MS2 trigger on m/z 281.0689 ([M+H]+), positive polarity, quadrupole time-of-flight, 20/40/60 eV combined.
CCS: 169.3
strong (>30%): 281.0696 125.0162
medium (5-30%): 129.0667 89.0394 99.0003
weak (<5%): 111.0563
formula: C13H13ClN2O3
fragments: 129.0667 C5H9N2O2+, 125.0162 C7H6Cl+, 111.0563 C5H7N2O+, 89.0394 C7H5+
smiles: O=C1NCC2(CN(C(=O)Cc3ccc(Cl)cc3)C2)O1
